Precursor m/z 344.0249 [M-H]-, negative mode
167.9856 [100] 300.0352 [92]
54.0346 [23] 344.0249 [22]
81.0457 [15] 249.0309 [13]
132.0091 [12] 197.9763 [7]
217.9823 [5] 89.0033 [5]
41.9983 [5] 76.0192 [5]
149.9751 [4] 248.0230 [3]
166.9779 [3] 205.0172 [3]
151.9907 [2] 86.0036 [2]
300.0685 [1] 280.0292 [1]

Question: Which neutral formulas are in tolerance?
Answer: C13H10ClF2N3O4 (-1.8 ppm), C9H17ClN3O5PS (+1.9 ppm), C14H8FN5O3S (-2.9 ppm); 55 CHNOPSFCl formulas within 5 ppm
Question: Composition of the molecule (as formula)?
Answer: C13H10ClF2N3O4
Question: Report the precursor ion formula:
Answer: C13H9ClF2N3O4-
Question: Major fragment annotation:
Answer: 300.0352 C12H9ClF2N3O2-; 217.9823 C8H3ClF2NO2-; 197.9763 C8H2ClFNO2-; 167.9856 C7H3ClNO2-; 132.0091 C7H2NO2-; 89.0033 C6HO-; 81.0457 C4H5N2-; 41.9983 CNO-
Question: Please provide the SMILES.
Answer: Cn1ncc(C(=O)O)c1C(=O)Nc1ccc(OC(F)F)c(Cl)c1
Question: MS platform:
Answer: Orbitrap ID-X, MSn scans merged into one pseudo-MS2
Question: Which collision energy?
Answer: NCE 20/30/40/60 merged
